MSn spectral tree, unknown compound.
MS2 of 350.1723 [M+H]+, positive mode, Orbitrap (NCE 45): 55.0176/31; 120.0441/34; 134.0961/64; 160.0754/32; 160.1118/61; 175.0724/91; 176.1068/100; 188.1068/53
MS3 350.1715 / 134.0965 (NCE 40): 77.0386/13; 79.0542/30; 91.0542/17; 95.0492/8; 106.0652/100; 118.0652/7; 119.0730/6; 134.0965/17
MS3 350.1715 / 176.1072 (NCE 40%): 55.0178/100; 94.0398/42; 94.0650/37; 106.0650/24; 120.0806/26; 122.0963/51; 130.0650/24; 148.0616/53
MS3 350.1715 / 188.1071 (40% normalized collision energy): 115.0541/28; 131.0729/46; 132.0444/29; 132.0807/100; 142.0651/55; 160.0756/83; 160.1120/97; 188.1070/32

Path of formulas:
C18H20N7O+, minus C9H8N6O gives C9H12N+
C18H20N7O+, minus C7H6N6 gives C11H14NO+
C18H20N7O+, minus C6H6N6 gives C12H14NO+
Which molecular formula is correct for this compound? C18H19N7O. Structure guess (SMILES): CCN(C(=O)C1CN(c2cc(-n3cncn3)ncn2)C1)c1ccccc1.
